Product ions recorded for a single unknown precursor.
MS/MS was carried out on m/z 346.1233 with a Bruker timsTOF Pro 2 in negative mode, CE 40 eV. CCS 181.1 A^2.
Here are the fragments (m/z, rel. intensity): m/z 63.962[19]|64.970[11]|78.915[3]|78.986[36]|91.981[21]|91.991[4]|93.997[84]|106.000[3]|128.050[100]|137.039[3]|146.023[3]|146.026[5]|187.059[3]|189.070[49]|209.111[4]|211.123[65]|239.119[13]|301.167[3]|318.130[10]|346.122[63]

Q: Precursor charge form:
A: [M-H]-
Q: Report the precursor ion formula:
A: C17H20N3O3S-
Q: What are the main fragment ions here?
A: 211.123 C14H15N2-, 189.070 C7H13N2O2S-, 93.997 CH4NO2S-
Q: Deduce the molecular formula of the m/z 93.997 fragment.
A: CH4NO2S-
Q: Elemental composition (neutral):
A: C17H21N3O3S
Q: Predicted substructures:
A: amide, sulfonamide, benzene ring, pyridine, piperidine
Q: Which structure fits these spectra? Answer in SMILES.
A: CS(=O)(=O)NCC1CCCN(C(=O)c2nccc3ccccc23)C1
